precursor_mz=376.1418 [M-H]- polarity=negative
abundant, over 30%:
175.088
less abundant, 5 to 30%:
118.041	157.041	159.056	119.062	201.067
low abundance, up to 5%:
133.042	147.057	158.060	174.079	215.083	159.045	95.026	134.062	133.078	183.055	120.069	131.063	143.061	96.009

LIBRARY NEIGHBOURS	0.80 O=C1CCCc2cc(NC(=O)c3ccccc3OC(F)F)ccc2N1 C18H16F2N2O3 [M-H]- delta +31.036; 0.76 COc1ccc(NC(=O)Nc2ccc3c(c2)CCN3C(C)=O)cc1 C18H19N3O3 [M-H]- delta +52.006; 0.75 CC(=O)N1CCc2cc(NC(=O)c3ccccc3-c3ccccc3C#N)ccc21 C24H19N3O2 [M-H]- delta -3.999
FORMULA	C20H19N5O3
SMILES	O=C(CCc1nc(-c2ccccn2)no1)Nc1ccc2c(c1)CCCC(=O)N2
INSTRUMENT	Bruker timsTOF Pro 2
COLLISION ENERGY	60 eV
CCS	206.4
